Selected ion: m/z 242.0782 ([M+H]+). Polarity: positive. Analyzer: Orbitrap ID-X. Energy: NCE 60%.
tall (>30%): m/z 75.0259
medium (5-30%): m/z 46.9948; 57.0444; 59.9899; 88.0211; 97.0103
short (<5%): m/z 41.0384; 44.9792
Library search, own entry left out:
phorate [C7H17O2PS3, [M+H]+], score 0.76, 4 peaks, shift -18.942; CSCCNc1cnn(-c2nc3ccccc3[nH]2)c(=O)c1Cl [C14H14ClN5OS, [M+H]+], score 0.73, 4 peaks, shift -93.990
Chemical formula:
C10H15N3S2
2D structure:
s1cccc1CN1CN=C(SCC)NC1
